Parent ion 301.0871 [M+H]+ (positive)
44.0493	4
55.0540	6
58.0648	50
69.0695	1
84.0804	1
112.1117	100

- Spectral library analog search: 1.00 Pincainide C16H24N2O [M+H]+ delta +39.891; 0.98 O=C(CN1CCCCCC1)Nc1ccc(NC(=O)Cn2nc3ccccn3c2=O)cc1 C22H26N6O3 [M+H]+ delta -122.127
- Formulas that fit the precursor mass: C14H18Cl2N2O (+0.7 ppm), C15H15F3OS (+0.8 ppm), C12H16F4O2S (-3.0 ppm), C12H13F5O3 (+4.5 ppm); 29 CHNOPSFCl formulas within 5 ppm
- Write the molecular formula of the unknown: C14H18Cl2N2O
- Name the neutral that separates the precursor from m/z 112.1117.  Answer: C7H5Cl2NO
- Identify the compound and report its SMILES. O=C(CN1CCCCCC1)Nc1cc(Cl)cc(Cl)c1
- Instrument: Orbitrap ID-X
- Energy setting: 60% (normalized)
